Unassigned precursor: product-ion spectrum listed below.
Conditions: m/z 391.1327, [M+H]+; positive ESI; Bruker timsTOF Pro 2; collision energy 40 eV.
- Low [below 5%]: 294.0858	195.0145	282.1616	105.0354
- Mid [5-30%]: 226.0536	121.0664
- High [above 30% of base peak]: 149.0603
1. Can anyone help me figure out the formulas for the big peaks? 226.0536 C10H12NO3S+; 149.0603 C9H9O2+; 121.0664 C8H9O+
2. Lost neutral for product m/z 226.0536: C9H11NO2
3. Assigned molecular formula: C19H22N2O5S
4. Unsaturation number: 10
5. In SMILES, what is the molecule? CNS(=O)(=O)c1cc(C(=O)NCc2ccc3c(c2)OCCO3)cc(C)c1C
6. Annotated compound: N-[(2,3-dihydro-1,4-benzodioxin-6-yl)methyl]-3,4-dimethyl-5-(methylsulfamoyl)benzamide
